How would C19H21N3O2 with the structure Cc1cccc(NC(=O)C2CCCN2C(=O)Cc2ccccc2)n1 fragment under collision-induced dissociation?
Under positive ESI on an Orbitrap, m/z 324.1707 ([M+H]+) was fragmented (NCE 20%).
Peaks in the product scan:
minor (up to 5%)	206.129 [C11H16N3O+]
intermediate (5 to 30%)	306.160 [C19H20N3O+] 109.076 [C6H9N2+]
dominant (over 30%)	188.107 [C12H14NO+] 70.065 [C4H8N+] 324.171 [C19H22N3O2+] 216.102 [C13H14NO2+]
